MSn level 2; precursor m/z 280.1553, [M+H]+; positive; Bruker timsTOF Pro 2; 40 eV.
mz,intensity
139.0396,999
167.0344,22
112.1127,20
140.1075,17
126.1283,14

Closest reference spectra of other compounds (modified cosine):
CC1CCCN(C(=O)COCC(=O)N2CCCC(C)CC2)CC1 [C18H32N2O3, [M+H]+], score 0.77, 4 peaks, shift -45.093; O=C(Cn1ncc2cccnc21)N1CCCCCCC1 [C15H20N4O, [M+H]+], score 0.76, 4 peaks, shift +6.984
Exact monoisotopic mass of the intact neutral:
279.1471
Which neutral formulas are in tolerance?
C12H22FNO5 (-0.6 ppm), C15H21NO4 (+3.5 ppm), C13H26FNS2 (-3.7 ppm), C15H22ClN3 (-7.9 ppm), C8H18FN7O3 (+9.0 ppm); 15 CHNOPSFCl formulas within 10 ppm
What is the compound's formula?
C15H21NO4
Fragment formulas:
139.0396 C7H7O3+
Connectivity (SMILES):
Cc1cc(=O)c(OCC(=O)N2CC(C)CC(C)C2)co1
